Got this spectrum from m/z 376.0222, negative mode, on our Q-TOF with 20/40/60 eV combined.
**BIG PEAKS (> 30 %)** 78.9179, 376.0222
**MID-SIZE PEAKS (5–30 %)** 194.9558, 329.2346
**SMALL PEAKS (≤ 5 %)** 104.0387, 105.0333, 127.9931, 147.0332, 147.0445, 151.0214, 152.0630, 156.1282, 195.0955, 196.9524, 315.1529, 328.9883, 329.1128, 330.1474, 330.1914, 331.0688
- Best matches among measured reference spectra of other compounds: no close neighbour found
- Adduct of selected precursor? [M-H]-
- Neutral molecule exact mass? 377.0288
- Molecular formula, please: C15H13BrFN5O
- Which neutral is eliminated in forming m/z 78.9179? C15H12FN5O
- Which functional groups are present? benzene ring, pyrazole, pyrimidine, aryl bromide
- Please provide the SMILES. FCCn1cc(Nc2cc(Oc3ccccc3Br)ncn2)cn1
